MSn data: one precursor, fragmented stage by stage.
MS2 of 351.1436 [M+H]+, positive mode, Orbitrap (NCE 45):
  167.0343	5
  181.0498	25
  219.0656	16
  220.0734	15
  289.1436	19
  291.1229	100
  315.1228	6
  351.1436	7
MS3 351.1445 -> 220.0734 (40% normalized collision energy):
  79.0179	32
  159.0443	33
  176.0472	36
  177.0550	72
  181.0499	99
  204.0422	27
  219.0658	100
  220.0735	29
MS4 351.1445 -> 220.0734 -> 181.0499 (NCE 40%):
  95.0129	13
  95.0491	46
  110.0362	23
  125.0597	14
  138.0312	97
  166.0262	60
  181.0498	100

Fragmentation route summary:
C18H23O7+ -(C6H11O3)-> C12H12O4+ -(C3H3)-> C9H9O4+
Formula	C18H22O7
Smiles	COc1cc(OC)c2c(=O)cc(CC(O)CCCCC(=O)O)oc2c1
